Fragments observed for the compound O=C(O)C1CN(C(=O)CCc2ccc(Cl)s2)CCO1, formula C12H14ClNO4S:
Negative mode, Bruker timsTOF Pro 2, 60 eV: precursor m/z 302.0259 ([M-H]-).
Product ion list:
W, below 5%: 120.0032
M, 5-30%: 93.9872
S, above 30% of base peak: 109.0109 130.0510
